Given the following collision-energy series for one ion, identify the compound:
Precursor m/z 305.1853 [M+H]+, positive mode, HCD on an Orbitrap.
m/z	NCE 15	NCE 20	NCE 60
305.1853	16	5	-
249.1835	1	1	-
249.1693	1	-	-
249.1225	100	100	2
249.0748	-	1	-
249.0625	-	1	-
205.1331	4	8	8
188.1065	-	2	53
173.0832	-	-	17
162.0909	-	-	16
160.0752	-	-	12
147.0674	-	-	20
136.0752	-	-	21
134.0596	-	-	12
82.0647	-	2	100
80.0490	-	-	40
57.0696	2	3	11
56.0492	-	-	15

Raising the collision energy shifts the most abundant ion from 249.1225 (C13H17N2O3+) to 82.0647 (C5H8N+).
fragments: 249.1225 C13H17N2O3+; 188.1065 C12H14NO+; 173.0832 C11H11NO+; 162.0909 C10H12NO+; 160.0752 C10H10NO+; 147.0674 C9H9NO+; 136.0752 C8H10NO+; 134.0596 C8H8NO+
formula: C17H24N2O3
smiles: COc1cccc(N2CC3CC2CN3C(=O)OC(C)(C)C)c1
